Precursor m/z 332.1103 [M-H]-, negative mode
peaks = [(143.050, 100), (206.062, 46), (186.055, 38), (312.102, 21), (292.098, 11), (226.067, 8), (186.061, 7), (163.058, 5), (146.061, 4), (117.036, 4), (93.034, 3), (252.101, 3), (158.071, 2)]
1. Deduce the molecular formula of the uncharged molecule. C18H17F2NO3
2. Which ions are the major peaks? 312.102 C18H15FNO3-, 292.098 C18H14NO3-, 206.062 C11H9FNO2-, 186.055 C11H8NO2-, 143.050 C10H7O-
3. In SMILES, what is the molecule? O=C(NCc1ccc(O)cc1)C1Cc2ccccc2OC1C(F)F
4. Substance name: rac-(2R,3R)-2-(difluoromethyl)-N-[(4-hydroxyphenyl)methyl]-3,4-dihydro-2H-1-benzopyran-3-carboxamide
5. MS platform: Bruker timsTOF Pro 2
6. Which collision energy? 20/40/60 eV combined
7. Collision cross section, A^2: 179.0
